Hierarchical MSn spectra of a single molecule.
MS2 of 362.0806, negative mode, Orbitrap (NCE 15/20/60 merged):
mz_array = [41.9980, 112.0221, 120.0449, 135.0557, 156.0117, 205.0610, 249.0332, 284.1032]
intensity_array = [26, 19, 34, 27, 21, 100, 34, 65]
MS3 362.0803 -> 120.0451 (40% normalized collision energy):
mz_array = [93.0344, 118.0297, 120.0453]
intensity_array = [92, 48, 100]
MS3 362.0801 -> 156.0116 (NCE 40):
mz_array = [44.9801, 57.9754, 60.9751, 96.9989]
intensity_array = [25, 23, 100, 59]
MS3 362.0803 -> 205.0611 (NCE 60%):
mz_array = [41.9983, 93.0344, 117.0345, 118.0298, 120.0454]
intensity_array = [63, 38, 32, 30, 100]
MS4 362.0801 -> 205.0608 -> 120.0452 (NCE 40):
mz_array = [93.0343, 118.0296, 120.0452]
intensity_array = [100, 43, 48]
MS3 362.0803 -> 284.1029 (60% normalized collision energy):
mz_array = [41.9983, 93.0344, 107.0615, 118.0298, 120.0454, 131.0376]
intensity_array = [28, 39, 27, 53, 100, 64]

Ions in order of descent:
C16H16N3O5S- -(C9H10N2O4S)-> C7H6NO-
C16H16N3O5S- -(C10H10N2O3)-> C6H6NO2S-
C16H16N3O5S- -(C6H7NO2S)-> C10H9N2O3- -(C3H3NO2)-> C7H6NO-
C16H16N3O5S- -(CH2O2S)-> C15H14N3O3-
adduct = [M-H]-
formula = C16H17N3O5S
class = Lactams / Beta lactams
name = cefadroxil
smiles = CC1=C(C(=O)O)N2C(=O)C(NC(=O)C(N)c3ccc(O)cc3)C2SC1
